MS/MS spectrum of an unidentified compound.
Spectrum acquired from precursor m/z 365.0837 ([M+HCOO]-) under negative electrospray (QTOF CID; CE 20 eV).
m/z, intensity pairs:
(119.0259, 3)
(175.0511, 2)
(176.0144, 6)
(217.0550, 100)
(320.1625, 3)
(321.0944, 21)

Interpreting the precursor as [M+HCOO]- gives M = 365.0837 - 44.9982, i.e. 320.0855 Da.
Taking C16H12N6S from the 80 candidates at 10 ppm (+3.4 ppm error, RDBE 14).
Taking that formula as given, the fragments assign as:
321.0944 C16H13N6S-, loss of CO2
217.0550 C10H9N4S-, loss of C7H4N2O2
Bond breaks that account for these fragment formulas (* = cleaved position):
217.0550 *Sc1nnc(-c2ccncc2)n1C1CC1
Formula C16H12N6S - structure N#Cc1ccc(Sc2nnc(-c3ccncc3)n2C2CC2)nc1.
